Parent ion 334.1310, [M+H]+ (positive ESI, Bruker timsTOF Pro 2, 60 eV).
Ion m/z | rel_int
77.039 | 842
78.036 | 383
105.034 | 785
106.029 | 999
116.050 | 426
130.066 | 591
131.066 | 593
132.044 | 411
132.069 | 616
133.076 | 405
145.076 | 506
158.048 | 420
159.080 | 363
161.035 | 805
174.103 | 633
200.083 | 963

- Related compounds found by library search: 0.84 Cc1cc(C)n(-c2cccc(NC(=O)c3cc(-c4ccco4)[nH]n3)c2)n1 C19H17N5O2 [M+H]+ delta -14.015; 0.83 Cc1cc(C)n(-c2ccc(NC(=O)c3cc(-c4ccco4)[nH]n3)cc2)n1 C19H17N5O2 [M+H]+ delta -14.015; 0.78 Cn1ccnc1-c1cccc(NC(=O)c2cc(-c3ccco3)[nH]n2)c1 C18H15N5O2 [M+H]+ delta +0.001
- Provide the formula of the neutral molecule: C18H15N5O2
- Characteristic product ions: 77.039 = phenyl
- SMILES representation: c1(-c2ccnn2C)cccc(NC(=O)c2cc(-c3ccco3)[nH]n2)c1
